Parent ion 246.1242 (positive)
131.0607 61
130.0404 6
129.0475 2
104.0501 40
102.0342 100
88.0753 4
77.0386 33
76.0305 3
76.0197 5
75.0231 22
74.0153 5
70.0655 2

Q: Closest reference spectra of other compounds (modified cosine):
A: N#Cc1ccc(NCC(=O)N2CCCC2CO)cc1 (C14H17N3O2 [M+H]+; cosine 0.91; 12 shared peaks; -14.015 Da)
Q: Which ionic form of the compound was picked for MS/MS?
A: [M+H]+
Q: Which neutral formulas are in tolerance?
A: C8H18F3N3S (-1.8 ppm), C13H15N3O2 (+2.0 ppm), C10H19ClF3N (+4.5 ppm), C7H17F2N3O4 (-7.3 ppm); 10 CHNOPSFCl formulas within 10 ppm
Q: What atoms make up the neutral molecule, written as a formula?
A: C13H15N3O2
Q: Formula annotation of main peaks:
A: 131.0607 C8H7N2+, 104.0501 C7H6N+, 102.0342 C7H4N+, 77.0386 C6H5+, 75.0231 C6H3+
Q: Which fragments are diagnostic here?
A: 77.0386 = phenyl
Q: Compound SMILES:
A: N#Cc1cccc(NCC(=O)N2CCOCC2)c1
Q: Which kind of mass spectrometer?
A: Bruker timsTOF Pro 2
Q: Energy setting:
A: 60 eV
Q: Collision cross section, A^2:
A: 161.4
